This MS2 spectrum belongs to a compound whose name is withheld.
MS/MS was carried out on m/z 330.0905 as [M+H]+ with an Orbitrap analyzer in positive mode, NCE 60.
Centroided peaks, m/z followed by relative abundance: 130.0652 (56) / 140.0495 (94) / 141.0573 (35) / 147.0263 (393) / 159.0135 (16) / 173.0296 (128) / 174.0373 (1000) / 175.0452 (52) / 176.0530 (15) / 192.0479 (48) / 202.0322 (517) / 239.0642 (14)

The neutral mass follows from [M+H]+ as 330.0905 - 1.0073 = 329.0832 Da.
Formula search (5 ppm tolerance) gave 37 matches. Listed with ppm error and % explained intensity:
C16H15N3O3S -0.6 ppm, 100%
C11H16ClN7OS +2.0 ppm, 99%
C10H16N7O2PS +2.6 ppm, 100%
C9H12FN9O2S +4.1 ppm, 100%
Rather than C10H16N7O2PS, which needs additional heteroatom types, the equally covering C16H15N3O3S is selected (-0.6 ppm, RDBE 11).
Fragment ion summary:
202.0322 C11H8NOS+, loss of C5H8N2O2
175.0452 C10H9NS+, loss of C6H7N2O3
174.0373 C10H8NS+, loss of C6H8N2O3
173.0296 C10H7NS+, loss of C6H9N2O3
Fragmentation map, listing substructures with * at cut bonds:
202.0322 *C(=O)c1ccc(-c2cccs2)nc1C
175.0452 *c1ccc(-c2cccs2)nc1C
174.0373 *c1ccc(-c2cccs2)nc1C
173.0296 *c1ccc(-c2cccs2)nc1C
Answer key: N-(2,6-dioxopiperidin-3-yl)-2-methyl-6-(thiophen-2-yl)pyridine-3-carboxamide (C16H15N3O3S); SMILES Cc1nc(-c2cccs2)ccc1C(=O)NC1CCC(=O)NC1=O
